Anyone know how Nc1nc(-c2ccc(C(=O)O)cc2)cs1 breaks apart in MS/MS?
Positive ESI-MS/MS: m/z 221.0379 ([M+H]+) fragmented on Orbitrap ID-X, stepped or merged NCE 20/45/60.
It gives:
Mass	norm. int. [%]	label
91.054	46
123.026	4
134.018	4
135.026	26
150.037	7
177.048	8	C9H9N2S+
221.038	100	C10H9N2O2S+
